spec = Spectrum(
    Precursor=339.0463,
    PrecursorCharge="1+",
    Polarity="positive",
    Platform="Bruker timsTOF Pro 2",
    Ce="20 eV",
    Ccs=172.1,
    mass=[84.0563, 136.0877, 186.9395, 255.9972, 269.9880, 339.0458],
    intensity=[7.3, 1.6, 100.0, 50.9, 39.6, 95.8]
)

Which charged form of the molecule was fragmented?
[M+H]+
Based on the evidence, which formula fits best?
C13H15BrN4O2
Structure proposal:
Cc1oc(Br)cc1C(=O)N1CCCC1c1nncn1C
